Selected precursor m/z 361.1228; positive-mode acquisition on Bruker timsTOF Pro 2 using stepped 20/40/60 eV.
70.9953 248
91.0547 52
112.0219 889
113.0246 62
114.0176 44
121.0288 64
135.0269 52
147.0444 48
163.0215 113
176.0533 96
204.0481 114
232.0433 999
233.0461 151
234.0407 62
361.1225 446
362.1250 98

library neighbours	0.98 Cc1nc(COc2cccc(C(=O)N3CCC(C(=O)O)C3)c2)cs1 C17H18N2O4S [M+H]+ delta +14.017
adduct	[M+H]+
neutral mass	360.1144
formula	C18H20N2O4S
fragments	232.0433 C12H10NO2S+; 204.0481 C11H10NOS+; 176.0533 C10H10NS+; 121.0288 C7H5O2+; 112.0219 C5H6NS+
rdbe	10
groups	carboxylic acid; amide; benzene ring; piperidine; thiazole
smiles	Cc1nc(COc2cccc(C(=O)N3CCCC(C(=O)O)C3)c2)cs1
